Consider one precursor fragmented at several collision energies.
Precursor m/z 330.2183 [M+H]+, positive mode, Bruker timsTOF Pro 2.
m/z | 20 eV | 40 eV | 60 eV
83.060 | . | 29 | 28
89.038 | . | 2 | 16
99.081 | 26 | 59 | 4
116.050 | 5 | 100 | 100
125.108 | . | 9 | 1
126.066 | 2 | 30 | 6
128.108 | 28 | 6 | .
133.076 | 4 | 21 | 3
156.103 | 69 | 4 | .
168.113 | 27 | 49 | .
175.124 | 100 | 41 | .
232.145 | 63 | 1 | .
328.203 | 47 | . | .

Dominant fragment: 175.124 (C11H15N2+) at low energy, 116.050 (C8H6N+) at high energy.
FRAGMENTS: 232.145 C13H18N3O+; 175.124 C11H15N2+; 156.103 C8H14NO2+; 133.076 C8H9N2+; 128.108 C7H14NO+; 116.050 C8H6N+; 99.081 C6H11O+; 89.038 C7H5+
FORMULA: C19H27N3O2
NAME: N-({[(4-cyanophenyl)methyl](propan-2-yl)carbamoyl}methyl)-3,3-dimethylbutanamide
SMILES: CC(C)N(Cc1ccc(C#N)cc1)C(=O)CNC(=O)CC(C)(C)C
